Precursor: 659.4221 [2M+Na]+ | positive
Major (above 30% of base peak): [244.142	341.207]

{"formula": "C16H26N6O", "fragments": "341.207 C16H26N6NaO+, 244.142 C12H19N3NaO+", "rdbe": "7", "smiles": "CC(C)n1ccnc1CN1CCCC(O)(Cc2nncn2C)C1", "instrument": "Bruker timsTOF Pro 2", "collision_energy": "40 eV", "ccs": "249.8"}
